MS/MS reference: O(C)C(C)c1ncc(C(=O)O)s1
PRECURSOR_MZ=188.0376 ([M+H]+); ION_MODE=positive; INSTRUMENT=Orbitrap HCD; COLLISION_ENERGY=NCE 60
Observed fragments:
{"mz": [156.0110, 112.0212, 86.0056, 70.9947, 58.9947, 57.9869, 54.0336],
 "int": [2.1, 22.2, 2.2, 8.7, 100.0, 3.9, 3.7],
 "label": ["C6H6NO2S+", "C5H6NS+", "C3H4NS+", "", "", "", ""]}
